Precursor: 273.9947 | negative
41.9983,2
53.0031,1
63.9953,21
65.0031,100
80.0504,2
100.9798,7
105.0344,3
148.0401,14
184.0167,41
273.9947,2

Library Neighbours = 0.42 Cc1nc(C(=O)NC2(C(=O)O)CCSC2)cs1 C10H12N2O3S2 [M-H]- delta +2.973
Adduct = [M-H]-
Formula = C10H10ClNO4S
Precursor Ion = C10H9ClNO4S-
Fragments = 184.0167 C8H7ClNO2-, 148.0401 C8H6NO2-, 65.0031 C4HO-
Smiles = O=C(NC1(C(=O)O)CCSC1)c1ccc(Cl)o1
Instrument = Orbitrap ID-X, MSn scans merged into one pseudo-MS2
Collision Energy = merged NCE 20/30/40/60
